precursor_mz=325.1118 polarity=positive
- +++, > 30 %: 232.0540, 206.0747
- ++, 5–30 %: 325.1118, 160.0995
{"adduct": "[M+H]+", "formula": "C17H16N4OS", "fragments": "232.0540 C11H10N3OS+; 206.0747 C10H12N3S+", "smiles": "O=C(NCCc1csc(-c2ccccn2)n1)Nc1ccccc1", "instrument": "Orbitrap ID-X", "collision_energy": "NCE 15%"}
